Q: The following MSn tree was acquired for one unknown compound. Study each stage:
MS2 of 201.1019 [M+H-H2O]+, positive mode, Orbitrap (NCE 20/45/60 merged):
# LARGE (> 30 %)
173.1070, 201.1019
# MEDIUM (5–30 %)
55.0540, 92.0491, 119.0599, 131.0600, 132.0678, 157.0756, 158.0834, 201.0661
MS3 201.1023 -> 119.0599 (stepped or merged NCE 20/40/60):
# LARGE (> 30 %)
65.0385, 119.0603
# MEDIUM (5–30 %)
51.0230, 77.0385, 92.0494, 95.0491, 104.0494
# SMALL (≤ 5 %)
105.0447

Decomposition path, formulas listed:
C12H13N2O+ -(C5H6O)-> C7H7N2+
formula	C12H14N2O2
smiles	CC(C)(Cc1nc2ccccc2[nH]1)C(=O)O
name	3-(1H-1,3-benzodiazol-2-yl)-2,2-dimethylpropanoic acid
